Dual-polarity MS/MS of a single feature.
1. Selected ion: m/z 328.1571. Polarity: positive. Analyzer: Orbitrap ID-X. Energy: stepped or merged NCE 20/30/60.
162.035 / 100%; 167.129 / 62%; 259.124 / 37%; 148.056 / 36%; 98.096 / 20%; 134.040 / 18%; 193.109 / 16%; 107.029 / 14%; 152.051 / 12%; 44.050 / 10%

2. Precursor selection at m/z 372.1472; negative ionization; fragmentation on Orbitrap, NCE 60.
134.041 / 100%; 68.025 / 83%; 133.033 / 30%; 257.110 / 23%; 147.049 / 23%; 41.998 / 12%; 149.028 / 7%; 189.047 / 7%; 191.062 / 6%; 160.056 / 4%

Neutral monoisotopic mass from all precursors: 327.1498 from 328.1571 as [M+H]+; 327.1490 from 372.1472 as [M+HCOO]-.
Formula	C17H18FN5O
Fragments	from the [M+HCOO]- precursor, 257.110 C15H14FN2O-; 134.041 C8H5FN-; 133.033 C8H4FN-; 68.025 C2H2N3-; 41.998 CNO-
Smiles	O=C(c1cc2cc(F)ccc2[nH]1)N1CCCC(Cn2ccnn2)C1
